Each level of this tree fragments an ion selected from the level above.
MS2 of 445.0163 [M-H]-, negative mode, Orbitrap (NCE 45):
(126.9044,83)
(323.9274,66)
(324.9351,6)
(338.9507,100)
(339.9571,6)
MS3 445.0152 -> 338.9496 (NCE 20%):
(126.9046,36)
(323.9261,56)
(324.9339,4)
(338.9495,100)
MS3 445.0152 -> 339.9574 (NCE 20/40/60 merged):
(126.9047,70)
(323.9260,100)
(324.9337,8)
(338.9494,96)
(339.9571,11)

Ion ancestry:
C18H14IN4O2- -(C7H8N)-> C11H6IN3O2-
C18H14IN4O2- -(C7H7N)-> C11H7IN3O2-
formula	C18H15IN4O2
smiles	COc1cc2c(cc1I)ncc1[nH]c(=O)n(C(C)c3ccccn3)c12
